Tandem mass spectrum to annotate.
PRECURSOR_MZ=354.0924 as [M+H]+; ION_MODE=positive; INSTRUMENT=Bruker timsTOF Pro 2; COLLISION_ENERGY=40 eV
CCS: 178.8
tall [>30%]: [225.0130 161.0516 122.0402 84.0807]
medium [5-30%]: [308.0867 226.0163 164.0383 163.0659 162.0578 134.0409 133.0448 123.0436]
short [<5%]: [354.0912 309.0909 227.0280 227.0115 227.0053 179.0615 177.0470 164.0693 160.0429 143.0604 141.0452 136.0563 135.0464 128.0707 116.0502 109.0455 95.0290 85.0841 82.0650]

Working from [M+H]+: M = 354.0924 - 1.0073 = 353.0851 Da.
Mass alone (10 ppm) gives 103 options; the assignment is C15H16FN3O4S, error +1.6 ppm, RDBE 9.
Sub-formulas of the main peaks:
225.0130 C9H6FN2O2S+, loss of C6H11NO2
164.0383 C5H10NO3S+, loss of C10H7FN2O
163.0659 C9H8FN2+, loss of C6H9NO4S
161.0516 C9H6FN2+, loss of C6H11NO4S
84.0807 C5H10N+, loss of C10H7FN2O4S; tetrahydropyridinium (piperidine type)
Annotated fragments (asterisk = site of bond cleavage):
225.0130 *S(=O)(=O)c1cnn(-c2ccccc2F)c1
163.0659 *c1cnn(-c2ccccc2F)c1
161.0516 *c1cnn(-c2ccccc2F)c1
84.0807 *C1CCCCN1*
Result: 1-{[1-(2-fluorophenyl)-1H-pyrazol-4-yl]sulfonyl}piperidine-2-carboxylic acid | C15H16FN3O4S | c1(-n2cc(S(=O)(=O)N3CCCCC3C(=O)O)cn2)ccccc1F
